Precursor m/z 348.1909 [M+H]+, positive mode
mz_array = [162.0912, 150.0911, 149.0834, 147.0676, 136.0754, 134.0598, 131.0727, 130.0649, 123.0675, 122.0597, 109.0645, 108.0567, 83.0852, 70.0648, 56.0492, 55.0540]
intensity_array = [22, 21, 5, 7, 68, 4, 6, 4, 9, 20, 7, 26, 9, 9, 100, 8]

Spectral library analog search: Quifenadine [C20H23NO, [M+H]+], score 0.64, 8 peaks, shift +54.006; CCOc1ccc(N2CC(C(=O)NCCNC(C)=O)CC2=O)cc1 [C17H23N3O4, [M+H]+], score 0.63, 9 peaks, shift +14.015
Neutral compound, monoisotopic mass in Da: 347.1845
Proposed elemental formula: C18H25N3O4
Write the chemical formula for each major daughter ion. 162.0912 C10H12NO+; 150.0911 C9H12NO+; 136.0754 C8H10NO+; 123.0675 C7H9NO+; 122.0597 C7H8NO+; 83.0852 C6H11+; 70.0648 C4H8N+; 56.0492 C3H6N+
What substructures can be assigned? methoxy; urea; carbamate; benzene ring
Annotated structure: COc1ccc(N2CC(CNC(=O)NC3CCCCC3)OC2=O)cc1
Instrument: Orbitrap ID-X
Which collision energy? NCE 60%
